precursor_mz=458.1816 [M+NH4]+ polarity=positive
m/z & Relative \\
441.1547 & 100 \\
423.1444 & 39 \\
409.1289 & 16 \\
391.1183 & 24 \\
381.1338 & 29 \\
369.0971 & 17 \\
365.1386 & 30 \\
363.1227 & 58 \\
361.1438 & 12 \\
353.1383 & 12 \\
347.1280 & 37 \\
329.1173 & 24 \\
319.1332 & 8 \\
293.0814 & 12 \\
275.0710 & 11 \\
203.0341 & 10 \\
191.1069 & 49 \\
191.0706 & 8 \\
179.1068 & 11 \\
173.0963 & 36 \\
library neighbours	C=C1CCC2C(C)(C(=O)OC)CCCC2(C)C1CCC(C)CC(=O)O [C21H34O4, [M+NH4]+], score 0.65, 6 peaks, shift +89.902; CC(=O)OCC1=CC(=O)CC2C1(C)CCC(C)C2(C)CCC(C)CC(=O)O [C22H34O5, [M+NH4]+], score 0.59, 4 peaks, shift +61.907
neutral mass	440.1471
candidate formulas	C18H30Cl2N2O6 (-0.7 ppm), C20H20F4N4O3 (+1.4 ppm), C24H24O8 (+1.5 ppm), C21H16N10O2 (+4.6 ppm); 128 CHNOPSFCl formulas within 5 ppm
formula	C24H24O8
instrument	Orbitrap ID-X
collision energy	20% (normalized)
